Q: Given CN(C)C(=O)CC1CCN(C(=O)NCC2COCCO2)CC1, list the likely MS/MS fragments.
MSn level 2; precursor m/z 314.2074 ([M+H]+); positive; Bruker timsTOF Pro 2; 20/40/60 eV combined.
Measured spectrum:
m/z:72.0446 intensity:15 ion:C3H6NO+
m/z:82.0657 intensity:7 ion:C5H8N+
m/z:126.0922 intensity:11 ion:C7H12NO+
m/z:152.0707 intensity:2 ion:C8H10NO2+
m/z:154.1231 intensity:18 ion:C9H16NO+
m/z:171.1498 intensity:8 ion:C9H19N2O+
m/z:197.1290 intensity:100 ion:C10H17N2O2+
m/z:314.2080 intensity:47 ion:C15H28N3O4+
Ion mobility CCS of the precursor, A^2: 174.7
